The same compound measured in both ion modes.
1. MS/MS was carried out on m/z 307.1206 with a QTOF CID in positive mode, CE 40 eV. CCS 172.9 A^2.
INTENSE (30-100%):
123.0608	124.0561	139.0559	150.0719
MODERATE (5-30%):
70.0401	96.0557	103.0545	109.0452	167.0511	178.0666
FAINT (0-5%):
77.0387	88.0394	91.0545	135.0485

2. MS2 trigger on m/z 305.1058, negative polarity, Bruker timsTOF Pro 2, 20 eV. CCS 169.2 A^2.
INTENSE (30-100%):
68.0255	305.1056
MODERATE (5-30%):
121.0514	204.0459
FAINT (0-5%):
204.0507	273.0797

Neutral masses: 306.1133 from 307.1206 as [M+H]+, 306.1131 from 305.1058 as [M-H]-.
1. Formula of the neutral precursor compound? C14H15FN4O3
2. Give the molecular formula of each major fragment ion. from the [M+H]+ precursor, 150.0719 C9H9FN+, 139.0559 C8H8FO+, 124.0561 C7H7FN+, 123.0608 C8H8F+, 103.0545 C8H7+
3. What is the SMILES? COC(=O)C(NC(=O)C(C)n1cncn1)c1ccccc1F
